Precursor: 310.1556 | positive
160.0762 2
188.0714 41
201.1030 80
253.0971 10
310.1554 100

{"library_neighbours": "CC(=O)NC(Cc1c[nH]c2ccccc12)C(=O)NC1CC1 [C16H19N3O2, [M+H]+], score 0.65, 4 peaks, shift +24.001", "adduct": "[M+H]+", "neutral_mass": "309.1477", "formula": "C18H19N3O2", "smiles": "Cc1ccc(N(C)C(=O)c2ccc(C(=O)NC3CC3)cc2)nc1", "instrument": "Bruker timsTOF Pro 2", "collision_energy": "20 eV", "ccs": "182.4"}
